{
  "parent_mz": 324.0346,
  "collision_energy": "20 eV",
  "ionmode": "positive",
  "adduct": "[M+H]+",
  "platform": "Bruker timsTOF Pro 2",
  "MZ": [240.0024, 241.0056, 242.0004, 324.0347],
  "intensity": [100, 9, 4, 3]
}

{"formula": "C13H14BrN3O2", "rdbe": "8", "smiles": "Cc1nnc(CN2CCOc3ccc(Br)cc3C2)o1"}
